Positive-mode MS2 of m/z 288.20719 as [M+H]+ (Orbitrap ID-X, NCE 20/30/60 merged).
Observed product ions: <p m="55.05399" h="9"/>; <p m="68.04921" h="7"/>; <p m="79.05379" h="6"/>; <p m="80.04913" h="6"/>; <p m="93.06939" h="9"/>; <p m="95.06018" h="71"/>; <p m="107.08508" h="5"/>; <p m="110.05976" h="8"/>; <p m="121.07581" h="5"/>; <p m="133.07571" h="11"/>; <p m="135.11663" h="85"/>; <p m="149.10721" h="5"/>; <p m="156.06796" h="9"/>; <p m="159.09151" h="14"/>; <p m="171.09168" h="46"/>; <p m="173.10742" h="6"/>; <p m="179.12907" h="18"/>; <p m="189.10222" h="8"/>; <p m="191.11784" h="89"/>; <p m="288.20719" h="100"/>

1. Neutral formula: C17H25N3O
2. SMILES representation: OC1CC2CN(CC3CCCC3)Cc3cccnc3N2C1
